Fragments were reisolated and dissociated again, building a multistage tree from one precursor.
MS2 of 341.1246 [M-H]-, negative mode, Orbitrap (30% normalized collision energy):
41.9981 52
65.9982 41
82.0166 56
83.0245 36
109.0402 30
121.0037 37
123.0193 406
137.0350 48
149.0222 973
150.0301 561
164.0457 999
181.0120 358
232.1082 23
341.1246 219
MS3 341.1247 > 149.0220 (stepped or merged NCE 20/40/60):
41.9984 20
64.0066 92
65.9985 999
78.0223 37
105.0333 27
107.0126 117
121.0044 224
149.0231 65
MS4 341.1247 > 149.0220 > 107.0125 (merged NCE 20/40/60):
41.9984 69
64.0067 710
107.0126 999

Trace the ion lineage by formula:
C17H17N4O4- -(C11H14NO2)-> C6H3N3O2- -(C2H2O)-> C4HN3O-
Q: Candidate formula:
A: C17H18N4O4
Q: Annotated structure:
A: o1nc(C)c2c(=O)n(CC(=O)NCc3ccc(OCC)cc3)cnc12
Q: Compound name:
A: N-[(4-ETHOXYPHENYL)METHYL]-2-{3-METHYL-4-OXO-4H,5H-[1,2]OXAZOLO[5,4-D]PYRIMIDIN-5-YL}ACETAMIDE
